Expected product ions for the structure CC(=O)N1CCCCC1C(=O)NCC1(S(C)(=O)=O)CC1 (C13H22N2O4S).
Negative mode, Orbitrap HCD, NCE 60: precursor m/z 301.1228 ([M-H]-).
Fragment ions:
**tall (over 30%)** 78.9854 [CH3O2S-]
**medium (5 to 30%)** 119.0167 [C4H7O2S-] / 63.9620 [O2S-]
**short (up to 5%)** 152.0710 [C8H10NO2-]
